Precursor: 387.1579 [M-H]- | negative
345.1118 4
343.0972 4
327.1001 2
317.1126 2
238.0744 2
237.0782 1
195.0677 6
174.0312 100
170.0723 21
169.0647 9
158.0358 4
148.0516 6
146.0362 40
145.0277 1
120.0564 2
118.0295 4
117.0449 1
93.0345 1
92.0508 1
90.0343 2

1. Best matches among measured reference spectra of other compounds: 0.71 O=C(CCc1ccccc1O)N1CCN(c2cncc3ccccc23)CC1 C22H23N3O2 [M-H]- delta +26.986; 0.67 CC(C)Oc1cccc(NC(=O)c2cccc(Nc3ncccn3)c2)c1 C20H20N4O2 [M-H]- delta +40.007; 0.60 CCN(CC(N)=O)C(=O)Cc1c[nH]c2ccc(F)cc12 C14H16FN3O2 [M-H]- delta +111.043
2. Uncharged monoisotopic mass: 388.1648
3. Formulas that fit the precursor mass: C21H20N6O2 (+1.0 ppm), C26H22F2O (+3.4 ppm), C11H27ClFN8O2P (-4.0 ppm), C12H27F2N6O2PS (+7.7 ppm); 107 CHNOPSFCl formulas within 10 ppm
4. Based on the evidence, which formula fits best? C21H20N6O2
5. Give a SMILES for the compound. CC(C)n1nc(-c2ccco2)cc1NC(=O)c1ccc(Nc2ncccn2)cc1
6. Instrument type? Bruker timsTOF Pro 2
7. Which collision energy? 60 eV
8. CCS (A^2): 209.1
